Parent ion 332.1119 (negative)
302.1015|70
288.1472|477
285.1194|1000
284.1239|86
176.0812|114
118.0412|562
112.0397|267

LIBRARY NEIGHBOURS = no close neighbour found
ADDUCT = [M-H]-
CANDIDATE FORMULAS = C15H18F3NO4 (+1.2 ppm), C21H19NOS (+1.3 ppm), C8H15F4N7O3 (+5.8 ppm), C8H21F2N7OS2 (-7.6 ppm), C13H16ClN9 (-7.6 ppm); 62 CHNOPSFCl formulas within 10 ppm
FORMULA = C15H18F3NO4
FRAGMENTS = 302.1015 C14H15F3NO3-, 285.1194 C14H17F2NO3-, 118.0412 C8H6O-, 112.0397 C5H6NO2-
SMILES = O=C(NC(CO)c1ccccc1C(F)(F)F)C1(O)CCOCC1
INSTRUMENT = Bruker timsTOF Pro 2
COLLISION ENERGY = 20 eV
CCS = 190.4
